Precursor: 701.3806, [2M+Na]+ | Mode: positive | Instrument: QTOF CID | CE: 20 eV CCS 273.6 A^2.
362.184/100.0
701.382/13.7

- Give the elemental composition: C20H25N3O2
- Major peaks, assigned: 362.184 C20H25N3NaO2+
